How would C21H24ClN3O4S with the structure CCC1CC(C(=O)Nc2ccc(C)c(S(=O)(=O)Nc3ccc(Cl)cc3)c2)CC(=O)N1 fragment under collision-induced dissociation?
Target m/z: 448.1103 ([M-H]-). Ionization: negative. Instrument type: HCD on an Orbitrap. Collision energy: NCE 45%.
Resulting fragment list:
41.9981 / 2.2% <CNO->
126.0111 / 8.0% <C6H5ClN->
132.0452 / 2.3% <C8H6NO->
136.0401 / 7.3% <C7H6NO2->
152.0714 / 6.5% <C8H10NO2->
169.0199 / 4.7%
231.0694 / 5.1%
258.1374 / 100.0%
273.1245 / 9.7%
295.0315 / 6.4% <C13H12ClN2O2S->
448.1121 / 9.2% <C21H23ClN3O4S->
